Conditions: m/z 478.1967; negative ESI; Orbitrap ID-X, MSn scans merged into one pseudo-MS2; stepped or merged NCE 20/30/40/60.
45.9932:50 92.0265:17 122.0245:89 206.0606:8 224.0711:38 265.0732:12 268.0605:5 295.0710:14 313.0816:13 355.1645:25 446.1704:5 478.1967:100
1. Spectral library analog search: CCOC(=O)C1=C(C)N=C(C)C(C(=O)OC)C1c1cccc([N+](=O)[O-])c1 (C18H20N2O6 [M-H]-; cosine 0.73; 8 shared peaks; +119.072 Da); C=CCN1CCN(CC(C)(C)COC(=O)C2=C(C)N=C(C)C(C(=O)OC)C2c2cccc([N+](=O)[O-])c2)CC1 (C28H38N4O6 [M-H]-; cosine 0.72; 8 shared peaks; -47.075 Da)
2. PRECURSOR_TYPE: [M-H]-
3. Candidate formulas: C21H33Cl2F2N5O (+2.0 ppm), C20H30FN9S2 (-2.1 ppm), C14H35ClFN9O2S2 (+2.5 ppm), C26H29N3O6 (-3.5 ppm), C17H25F4N9O3 (+4.9 ppm); 115 CHNOPSFCl formulas within 5 ppm
4. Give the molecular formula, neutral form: C26H29N3O6
5. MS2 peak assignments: 224.0711 C14H10NO2-, 122.0245 C6H4NO2-, 45.9932 NO2-
6. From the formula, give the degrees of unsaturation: 14
7. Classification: Organoheterocyclic compounds > Pyridines and derivatives > Hydropyridines
8. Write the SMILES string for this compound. COC(=O)C1=C(C)NC(C)=C(C(=O)OCCN(C)Cc2ccccc2)C1c1cccc([N+](=O)[O-])c1
9. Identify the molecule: Nicardipine
